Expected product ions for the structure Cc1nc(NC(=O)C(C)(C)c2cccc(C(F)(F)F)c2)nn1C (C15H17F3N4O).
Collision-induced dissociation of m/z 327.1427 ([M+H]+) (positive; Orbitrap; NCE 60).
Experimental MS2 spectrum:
strong (>30%): 159.0414
medium (5-30%): 187.0729 [C10H10F3+] 113.0820 [C4H9N4+] 239.1291 [C14H15N4+] 167.0667 [C10H9F2+] 123.0664 [C5H7N4+]
weak (<5%): 71.0602 141.0770 [C5H9N4O+] 72.0555
